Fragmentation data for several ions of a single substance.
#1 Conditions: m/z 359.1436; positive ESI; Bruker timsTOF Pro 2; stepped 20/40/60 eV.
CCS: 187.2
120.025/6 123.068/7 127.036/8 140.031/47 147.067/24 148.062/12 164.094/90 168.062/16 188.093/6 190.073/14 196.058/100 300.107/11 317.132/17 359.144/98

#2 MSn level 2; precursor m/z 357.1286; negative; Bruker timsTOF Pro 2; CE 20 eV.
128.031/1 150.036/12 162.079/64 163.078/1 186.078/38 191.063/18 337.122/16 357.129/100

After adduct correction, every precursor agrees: 358.1363 from 359.1436 as [M+H]+; 358.1359 from 357.1286 as [M-H]-.
{"formula": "C17H16F2N6O", "fragments": "from the [M+H]+ precursor, 317.132 C15H15F2N6+; 196.058 C10H8F2NO+; 168.062 C9H8F2N+; 148.062 C6H6N5+; 140.031 C7H4F2N+", "smiles": "Cc1nc(NC2CC(=O)N(c3c(F)cccc3F)C2)c2cnn(C)c2n1"}
